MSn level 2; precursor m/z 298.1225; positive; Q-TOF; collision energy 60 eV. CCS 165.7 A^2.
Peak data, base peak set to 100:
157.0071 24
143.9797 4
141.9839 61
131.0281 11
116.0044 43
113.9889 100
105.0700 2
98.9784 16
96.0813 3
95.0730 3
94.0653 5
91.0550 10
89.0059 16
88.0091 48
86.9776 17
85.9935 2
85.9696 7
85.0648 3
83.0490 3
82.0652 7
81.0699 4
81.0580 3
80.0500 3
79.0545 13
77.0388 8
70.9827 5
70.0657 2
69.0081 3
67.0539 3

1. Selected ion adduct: [M+H]+
2. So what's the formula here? C13H19N3O3S
3. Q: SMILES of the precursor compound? COc1cnc(NC(=O)NC2(C3CCCCO3)CC2)s1
